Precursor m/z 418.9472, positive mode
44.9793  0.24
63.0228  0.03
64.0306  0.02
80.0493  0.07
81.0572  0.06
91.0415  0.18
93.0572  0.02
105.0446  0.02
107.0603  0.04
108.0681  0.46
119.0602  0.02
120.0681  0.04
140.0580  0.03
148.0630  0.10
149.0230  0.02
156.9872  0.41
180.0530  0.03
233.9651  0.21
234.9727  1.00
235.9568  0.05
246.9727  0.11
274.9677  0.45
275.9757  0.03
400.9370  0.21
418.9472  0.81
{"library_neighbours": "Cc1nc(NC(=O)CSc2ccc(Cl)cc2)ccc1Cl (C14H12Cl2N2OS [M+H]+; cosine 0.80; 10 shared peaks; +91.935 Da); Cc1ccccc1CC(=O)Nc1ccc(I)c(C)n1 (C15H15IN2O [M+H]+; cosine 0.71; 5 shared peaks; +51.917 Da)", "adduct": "[M+H]+", "formula": "C14H12ClIN2OS", "smiles": "Cc1cc(I)cnc1NC(=O)CSc1ccc(Cl)cc1", "instrument": "Orbitrap ID-X, MSn scans merged into one pseudo-MS2", "collision_energy": "NCE 20/30/40/60 merged"}
